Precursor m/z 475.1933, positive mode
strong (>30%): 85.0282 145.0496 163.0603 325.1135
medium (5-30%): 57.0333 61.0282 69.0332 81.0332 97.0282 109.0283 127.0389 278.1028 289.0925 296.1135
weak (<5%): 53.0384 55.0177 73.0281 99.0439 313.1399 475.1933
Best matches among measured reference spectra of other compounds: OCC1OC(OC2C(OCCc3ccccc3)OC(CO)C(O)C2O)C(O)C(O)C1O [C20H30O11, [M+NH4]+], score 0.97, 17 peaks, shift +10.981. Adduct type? [M+NH4]+. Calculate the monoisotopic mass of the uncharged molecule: 457.1584. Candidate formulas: C21H32Cl2F3NS (+2.2 ppm), C13H31Cl2F2N7O2S (-2.3 ppm), C20H27NO11 (+2.3 ppm); 119 CHNOPSFCl formulas within 5 ppm. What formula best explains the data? C20H27NO11. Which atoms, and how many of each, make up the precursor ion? C20H31N2O11+. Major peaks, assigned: 163.0603 C6H11O5+, 145.0496 C6H9O4+, 85.0282 C4H5O2+. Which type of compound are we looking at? Organooxygen compounds / Carbohydrates and carbohydrate conjugates. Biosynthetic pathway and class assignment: Amino acids and Peptides; Amino acid glycosides. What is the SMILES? N#CC(OC1OC(COC2OC(CO)C(O)C(O)C2O)C(O)C(O)C1O)c1ccccc1. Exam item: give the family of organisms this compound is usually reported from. Rosaceae. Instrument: Orbitrap ID-X. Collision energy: stepped or merged NCE 15/20/60.
